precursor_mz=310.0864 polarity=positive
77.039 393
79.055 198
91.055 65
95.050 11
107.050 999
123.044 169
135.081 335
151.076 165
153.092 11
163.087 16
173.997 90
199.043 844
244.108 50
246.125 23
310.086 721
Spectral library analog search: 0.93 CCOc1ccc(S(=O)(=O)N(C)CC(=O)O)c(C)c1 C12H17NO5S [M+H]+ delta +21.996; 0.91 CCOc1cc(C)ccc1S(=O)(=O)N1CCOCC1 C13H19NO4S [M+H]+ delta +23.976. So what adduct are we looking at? [M+H]+. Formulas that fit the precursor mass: C13H15N3O4S (+2.6 ppm), C12H17ClFNO5 (+3.9 ppm), C7H17F2N3O6S (-4.8 ppm), C8H15F4N3O3S (+6.8 ppm), C10H11N7O5 (-9.8 ppm); 57 CHNOPSFCl formulas within 10 ppm. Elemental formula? C13H15N3O4S. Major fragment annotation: 199.043 C9H11O3S+; 173.997 C4H4N3O3S+; 135.081 C9H11O+; 107.050 C7H7O+; 91.055 C7H7+; 79.055 C6H7+; 77.039 C6H5+. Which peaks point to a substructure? 77.039 = phenyl. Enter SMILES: CCOc1ccc(S(=O)(=O)Nc2ccc(O)nn2)c(C)c1. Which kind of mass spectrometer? Bruker timsTOF Pro 2. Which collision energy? stepped 20/40/60 eV. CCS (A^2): 172.6.
